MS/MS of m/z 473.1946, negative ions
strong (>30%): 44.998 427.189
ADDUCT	[M+HCOO]-
CANDIDATE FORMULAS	C24H24N6O2 (+0.8 ppm), C18H30Cl2N8 (-1.5 ppm), C23H28N2O6 (+3.9 ppm), C18H35Cl2FN4S (+4.8 ppm); 64 CHNOPSFCl formulas within 5 ppm
FORMULA	C24H24N6O2
PRECURSOR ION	C25H25N6O4-
RDBE	16
SMILES	Cc1ccc(CNC(=O)CCc2nnc3c4cc(-c5ccc(C)c(C)c5)nn4ccn23)o1
INSTRUMENT	Orbitrap ID-X
COLLISION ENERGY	15% (normalized)
